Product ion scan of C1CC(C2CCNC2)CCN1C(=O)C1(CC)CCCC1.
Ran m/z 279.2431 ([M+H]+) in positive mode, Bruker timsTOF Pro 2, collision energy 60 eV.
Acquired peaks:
97.101	100	C7H13+
82.065	15	C5H8N+
138.128	13	C9H16N+
69.070	12	C5H9+
110.098	5	C7H12N+
153.137	3	C9H17N2+
67.055	2	C5H7+
Collision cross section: 167.1
